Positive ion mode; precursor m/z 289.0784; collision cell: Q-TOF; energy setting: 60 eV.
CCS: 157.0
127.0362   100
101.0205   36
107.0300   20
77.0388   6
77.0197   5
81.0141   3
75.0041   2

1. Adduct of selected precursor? [M+H]+
2. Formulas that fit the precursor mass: C15H10F2N2O2 (+0.3 ppm), C8H18FN2O4PS (+0.8 ppm), C21H8N2 (+8.2 ppm); 52 CHNOPSFCl formulas within 10 ppm
3. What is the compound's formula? C15H10F2N2O2
4. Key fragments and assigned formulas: 127.0362 C7H5F2+; 77.0388 C6H5+
5. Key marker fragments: 77.0388 = phenyl
6. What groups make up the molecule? benzene ring; aryl fluoride
7. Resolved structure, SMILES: c1ccc(OCc2ccc(F)c(F)c2)c(-c2nnco2)c1
8. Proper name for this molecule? 2-{2-[(3,4-difluorophenyl)methoxy]phenyl}-1,3,4-oxadiazole
